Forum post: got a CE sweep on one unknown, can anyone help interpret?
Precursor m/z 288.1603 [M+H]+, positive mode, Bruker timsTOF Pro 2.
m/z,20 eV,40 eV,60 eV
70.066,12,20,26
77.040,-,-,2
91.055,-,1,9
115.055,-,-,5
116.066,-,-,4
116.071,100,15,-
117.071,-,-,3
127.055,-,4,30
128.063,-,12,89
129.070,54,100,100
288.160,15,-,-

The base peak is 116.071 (C5H10NO2+) when the collision energy is low and 129.070 (C10H9+) when it is high.
Which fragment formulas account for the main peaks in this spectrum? 129.070 C10H9+; 128.063 C10H8+; 127.055 C10H7+; 116.071 C5H10NO2+; 70.066 C4H8N+
Deduce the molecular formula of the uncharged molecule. C17H21NO3
Chemical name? (2R)-1-[2-(1,2,3,4-tetrahydronaphthalen-2-yl)acetyl]pyrrolidine-2-carboxylic acid
Best-matching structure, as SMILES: O=C(O)C1CCCN1C(=O)CC1CCc2ccccc2C1
